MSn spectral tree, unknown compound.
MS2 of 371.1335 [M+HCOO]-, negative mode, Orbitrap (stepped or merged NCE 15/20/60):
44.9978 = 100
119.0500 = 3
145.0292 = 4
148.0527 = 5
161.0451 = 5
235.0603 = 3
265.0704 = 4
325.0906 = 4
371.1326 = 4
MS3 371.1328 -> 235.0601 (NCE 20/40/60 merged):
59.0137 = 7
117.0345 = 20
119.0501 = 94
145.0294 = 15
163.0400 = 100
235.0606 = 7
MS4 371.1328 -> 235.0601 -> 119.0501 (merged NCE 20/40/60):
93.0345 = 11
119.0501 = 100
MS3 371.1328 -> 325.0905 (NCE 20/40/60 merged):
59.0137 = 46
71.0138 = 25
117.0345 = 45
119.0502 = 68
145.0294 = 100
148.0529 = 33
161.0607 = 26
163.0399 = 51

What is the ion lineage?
C17H23O9- -(C5H12O4)-> C12H11O5- -(C4H4O4)-> C8H7O-
C17H23O9- -(C2H6O)-> C15H17O8-
1. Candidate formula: C16H22O7
2. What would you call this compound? Eugenyl glucoside
3. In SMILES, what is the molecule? C=CCc1ccc(OC2OC(CO)C(O)C(O)C2O)c(OC)c1
